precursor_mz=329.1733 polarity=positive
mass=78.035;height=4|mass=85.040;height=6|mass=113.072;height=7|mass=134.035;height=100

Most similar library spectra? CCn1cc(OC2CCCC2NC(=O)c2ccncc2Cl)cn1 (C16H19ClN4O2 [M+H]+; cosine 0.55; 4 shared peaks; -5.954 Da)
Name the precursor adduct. [M+H]+
Formulas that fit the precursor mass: C14H29ClO6 (+2.3 ppm), C16H20N6O2 (+3.8 ppm), C15H30ClFO2S (+6.4 ppm); 41 CHNOPSFCl formulas within 10 ppm
Predicted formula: C16H20N6O2
Putative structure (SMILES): CCn1cc(OC2CCCC2NC(=O)c2cnn(C)c2C#N)cn1
Instrument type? Bruker timsTOF Pro 2
CE: 60 eV
